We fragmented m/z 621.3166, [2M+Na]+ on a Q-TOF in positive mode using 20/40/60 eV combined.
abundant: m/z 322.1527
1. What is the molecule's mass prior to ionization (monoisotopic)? 299.1634
2. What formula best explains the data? C17H21N3O2
3. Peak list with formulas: 322.1527 C17H21N3NaO2+
